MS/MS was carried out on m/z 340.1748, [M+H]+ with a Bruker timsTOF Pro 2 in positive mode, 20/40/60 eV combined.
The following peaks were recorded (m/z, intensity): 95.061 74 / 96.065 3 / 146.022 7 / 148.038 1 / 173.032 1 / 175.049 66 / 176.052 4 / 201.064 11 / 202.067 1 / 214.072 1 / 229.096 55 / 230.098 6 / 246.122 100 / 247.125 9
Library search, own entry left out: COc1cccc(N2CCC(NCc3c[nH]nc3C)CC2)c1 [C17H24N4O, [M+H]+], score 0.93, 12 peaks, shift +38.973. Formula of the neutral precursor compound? C16H20F3N5. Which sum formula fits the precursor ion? C16H21F3N5+. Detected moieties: secondary amine, pyridine, piperidine, pyrazole, trifluoromethyl. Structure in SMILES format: n1cc(C(F)(F)F)ccc1N1CCC(NCc2c[nH]nc2C)CC1. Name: N-[(3-methyl-1H-pyrazol-4-yl)methyl]-1-[5-(trifluoromethyl)pyridin-2-yl]piperidin-4-amine.
